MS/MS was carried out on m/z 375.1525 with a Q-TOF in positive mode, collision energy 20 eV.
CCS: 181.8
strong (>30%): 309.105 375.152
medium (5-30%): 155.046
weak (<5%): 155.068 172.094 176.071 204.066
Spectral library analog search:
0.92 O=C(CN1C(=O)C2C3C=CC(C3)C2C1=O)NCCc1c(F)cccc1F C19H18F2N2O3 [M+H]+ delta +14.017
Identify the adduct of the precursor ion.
[M+H]+
How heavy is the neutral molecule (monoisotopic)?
374.1442
What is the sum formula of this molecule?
C20H20F2N2O3
Which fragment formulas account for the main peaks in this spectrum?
309.105 C15H15F2N2O3+, 176.071 C10H10NO2+, 155.046 C6H7N2O3+
Degrees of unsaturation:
11
Putative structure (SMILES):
CC(Cc1c(F)cccc1F)NC(=O)CN1C(=O)C2C3C=CC(C3)C2C1=O
